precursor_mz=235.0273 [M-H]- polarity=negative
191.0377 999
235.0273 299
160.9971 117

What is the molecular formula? C11H9ClN2O2
Top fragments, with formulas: 191.0377 C10H8ClN2-
Please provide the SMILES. O=C(O)c1cnn(Cc2cccc(Cl)c2)c1
MS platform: Orbitrap ID-X
Energy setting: 15% (normalized)
